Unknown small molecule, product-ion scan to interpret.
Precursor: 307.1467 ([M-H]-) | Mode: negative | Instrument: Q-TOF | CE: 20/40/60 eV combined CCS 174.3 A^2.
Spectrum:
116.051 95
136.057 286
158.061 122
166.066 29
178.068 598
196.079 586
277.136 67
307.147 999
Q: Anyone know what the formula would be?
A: C16H21FN2O3
Q: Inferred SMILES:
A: O=C(CC1CCCCC(=O)N1)NCc1ccc(CO)c(F)c1
Q: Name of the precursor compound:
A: N-{[3-fluoro-4-(hydroxymethyl)phenyl]methyl}-2-(7-oxoazepan-2-yl)acetamide
